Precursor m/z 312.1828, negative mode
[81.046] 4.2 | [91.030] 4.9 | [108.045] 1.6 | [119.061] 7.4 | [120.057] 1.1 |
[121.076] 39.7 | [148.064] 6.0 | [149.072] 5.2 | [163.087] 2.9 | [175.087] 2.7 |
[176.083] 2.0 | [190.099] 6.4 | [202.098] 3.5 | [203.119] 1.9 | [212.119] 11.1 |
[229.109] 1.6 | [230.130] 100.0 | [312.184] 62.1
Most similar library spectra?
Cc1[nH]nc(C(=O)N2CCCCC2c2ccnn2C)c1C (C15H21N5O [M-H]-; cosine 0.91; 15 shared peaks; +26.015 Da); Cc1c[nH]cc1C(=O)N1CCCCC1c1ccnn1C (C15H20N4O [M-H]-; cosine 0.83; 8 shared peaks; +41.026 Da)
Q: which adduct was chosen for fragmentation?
[M-H]-
Formula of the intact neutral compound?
C17H23N5O
Any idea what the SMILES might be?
C1(c2ccnn2C)CCCCN1C(=O)c1[nH]nc2c1CCCC2
Instrument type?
Bruker timsTOF Pro 2
CE:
40 eV
Collision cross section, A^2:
178.2
